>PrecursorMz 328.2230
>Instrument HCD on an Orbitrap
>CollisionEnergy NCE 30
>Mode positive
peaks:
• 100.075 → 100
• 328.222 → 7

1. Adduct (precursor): [M+H]+
2. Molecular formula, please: C16H29N3O4
3. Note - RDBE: 4
4. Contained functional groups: carboxylic acid, amide, tertiary amine, piperazine, morpholine
5. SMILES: O1CCN(CC(=O)N2CCN(C(CC(C)C)C(=O)O)CC2)CC1
